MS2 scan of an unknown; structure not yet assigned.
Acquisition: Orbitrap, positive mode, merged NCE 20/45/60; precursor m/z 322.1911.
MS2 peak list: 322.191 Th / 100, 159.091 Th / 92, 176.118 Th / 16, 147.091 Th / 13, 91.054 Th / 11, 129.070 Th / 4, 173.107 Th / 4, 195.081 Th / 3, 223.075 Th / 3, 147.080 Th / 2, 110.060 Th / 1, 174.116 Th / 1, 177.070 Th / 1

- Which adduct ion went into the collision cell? [M+H]+
- Provide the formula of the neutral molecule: C20H23N3O
- Annotation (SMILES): c1ccccc1CCCC(=O)NCCc1cn2cccc(C)c2n1
